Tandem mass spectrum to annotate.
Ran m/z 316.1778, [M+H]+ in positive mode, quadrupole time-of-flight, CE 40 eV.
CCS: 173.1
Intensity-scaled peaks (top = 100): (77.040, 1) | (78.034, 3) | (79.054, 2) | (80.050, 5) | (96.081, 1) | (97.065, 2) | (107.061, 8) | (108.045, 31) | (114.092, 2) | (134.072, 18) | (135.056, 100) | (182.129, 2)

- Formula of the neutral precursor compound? C16H21N5O2
- Unsaturation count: 9
- Annotated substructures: amide; alcohol; aniline nitrogen; pyridine; imidazole
- Structure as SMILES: CNc1ncccc1C(=O)NC1CC(Cn2ccnc2)CC1O
